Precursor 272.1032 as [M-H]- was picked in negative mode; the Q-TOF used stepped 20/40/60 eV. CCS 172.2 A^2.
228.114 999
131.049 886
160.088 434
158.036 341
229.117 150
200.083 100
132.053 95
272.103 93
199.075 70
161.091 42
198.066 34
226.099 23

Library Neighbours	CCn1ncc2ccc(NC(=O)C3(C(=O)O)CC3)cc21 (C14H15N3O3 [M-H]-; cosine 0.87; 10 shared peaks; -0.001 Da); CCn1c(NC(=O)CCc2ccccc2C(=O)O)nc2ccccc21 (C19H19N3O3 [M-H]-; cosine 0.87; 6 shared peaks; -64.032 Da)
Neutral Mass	273.1113
Formula	C14H15N3O3
Fragments	228.114 C13H14N3O-; 200.083 C11H10N3O-; 198.066 C11H8N3O-; 160.088 C9H10N3-; 158.036 C8H4N3O-
Neutral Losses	CO2 (carbon dioxide) to 228.114
Groups	carboxylic acid, amide, benzene ring, pyrazole
Smiles	CCn1cc2ccc(NC(=O)C3(C(=O)O)CC3)cc2n1
